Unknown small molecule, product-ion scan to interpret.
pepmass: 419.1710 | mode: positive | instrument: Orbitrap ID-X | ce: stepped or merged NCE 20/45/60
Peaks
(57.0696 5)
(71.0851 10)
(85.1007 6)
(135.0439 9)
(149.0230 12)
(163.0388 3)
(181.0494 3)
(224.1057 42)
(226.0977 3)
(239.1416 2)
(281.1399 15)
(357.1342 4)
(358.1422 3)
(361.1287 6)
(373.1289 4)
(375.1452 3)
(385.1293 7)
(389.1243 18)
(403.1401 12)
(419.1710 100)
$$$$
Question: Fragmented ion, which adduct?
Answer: [M+H]+
Question: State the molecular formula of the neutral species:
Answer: C23H22N4O4
Question: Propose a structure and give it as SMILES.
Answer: COc1cc(C(=O)Nc2ccc(-c3cn4ccc(C)nc4n3)cc2)cc(OC)c1OC
